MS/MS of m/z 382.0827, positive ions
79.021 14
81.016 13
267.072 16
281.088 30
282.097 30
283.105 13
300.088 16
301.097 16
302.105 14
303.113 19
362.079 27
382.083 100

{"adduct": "[M+H]+", "candidate_formulas": "C22H17ClFNS (0.0 ppm), C17H14F3N3O2S (-1.2 ppm), C11H13F6N3O5 (-1.4 ppm), C15H8F5N7 (-1.9 ppm); 82 CHNOPSFCl formulas within 5 ppm", "formula": "C17H14F3N3O2S", "fragments": "362.079 C17H14F2N3O2S+; 303.113 C17H14F3N2+; 302.105 C17H13F3N2+; 301.097 C17H12F3N2+", "class": "Azoles / Pyrazoles", "smiles": "c1cc(-c2cc(C(F)(F)F)nn2-c2ccc(S(N)(=O)=O)cc2)ccc1C", "name": "celecoxib", "instrument": "Orbitrap ID-X", "collision_energy": "stepped or merged NCE 20/45/60"}
